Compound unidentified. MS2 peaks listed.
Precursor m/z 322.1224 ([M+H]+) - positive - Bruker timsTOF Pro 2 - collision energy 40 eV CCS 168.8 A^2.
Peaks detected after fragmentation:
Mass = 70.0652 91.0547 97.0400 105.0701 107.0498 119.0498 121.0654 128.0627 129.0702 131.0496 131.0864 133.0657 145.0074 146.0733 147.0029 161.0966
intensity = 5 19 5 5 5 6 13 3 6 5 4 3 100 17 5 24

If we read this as [M+H]+, the neutral should be 322.1224 - 1.0073 = 321.1151 Da.
Taking C15H19N3O3S from the 50 candidates at 10 ppm (+1.3 ppm error, RDBE 8).
Can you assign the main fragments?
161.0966 C11H13O+, loss of C4H7N3O2S
145.0074 C4H5N2O2S+, loss of C11H15NO
129.0702 C10H9+, loss of C5H11N3O3S
121.0654 C8H9O+, loss of C7H11N3O2S
119.0498 C8H7O+, loss of C7H13N3O2S
107.0498 C7H7O+, loss of C8H13N3O2S
91.0547 C7H7+, loss of C8H13N3O3S; benzyl/tropylium
What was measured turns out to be S(=O)(=O)(c1cn[nH]c1C)N1CCC(c2ccccc2OC)C1, i.e. C15H19N3O3S.
